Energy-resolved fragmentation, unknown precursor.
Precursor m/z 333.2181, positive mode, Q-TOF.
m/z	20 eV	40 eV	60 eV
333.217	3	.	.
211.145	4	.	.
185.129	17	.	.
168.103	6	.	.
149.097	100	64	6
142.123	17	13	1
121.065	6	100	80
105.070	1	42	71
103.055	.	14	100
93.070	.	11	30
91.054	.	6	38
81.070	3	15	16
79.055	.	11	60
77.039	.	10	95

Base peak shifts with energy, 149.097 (C10H13O+) first, then 103.055 (C8H7+) at the top of the ramp.
- Ion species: [M+H]+
- What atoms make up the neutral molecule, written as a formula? C19H28N2O3
- Give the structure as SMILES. CCOc1ccccc1C(C)NC(=O)N1CCOCC2(CCC2)C1
- What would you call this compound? N-[1-(2-ethoxyphenyl)ethyl]-6-oxa-9-azaspiro[3.6]decane-9-carboxamide
